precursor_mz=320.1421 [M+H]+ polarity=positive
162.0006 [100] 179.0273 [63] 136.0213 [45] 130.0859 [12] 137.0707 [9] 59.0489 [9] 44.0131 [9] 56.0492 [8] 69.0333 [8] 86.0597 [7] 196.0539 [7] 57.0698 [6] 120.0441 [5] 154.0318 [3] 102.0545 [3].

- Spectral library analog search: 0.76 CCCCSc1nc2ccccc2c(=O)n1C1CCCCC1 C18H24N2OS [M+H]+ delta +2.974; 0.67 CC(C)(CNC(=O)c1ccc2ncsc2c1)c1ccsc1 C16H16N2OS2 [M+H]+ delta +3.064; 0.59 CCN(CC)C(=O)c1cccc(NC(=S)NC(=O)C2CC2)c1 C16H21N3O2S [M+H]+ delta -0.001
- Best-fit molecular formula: C16H21N3O2S
- Fragment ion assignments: 179.0273 C8H7N2OS+, 162.0006 C8H4NOS+, 137.0707 C7H9N2O+, 136.0213 C7H6NS+, 44.0131 CH2NO+
- Detected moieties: amide; aniline nitrogen; benzene ring
- Identified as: N-tert-butyl-4-{[(cyclopropylcarbonyl)carbamothioyl]amino}benzamide
- Report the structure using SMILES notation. CC(C)(C)NC(=O)c1ccc(NC(=S)NC(=O)C2CC2)cc1
- MS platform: Orbitrap ID-X
- CE: NCE 60
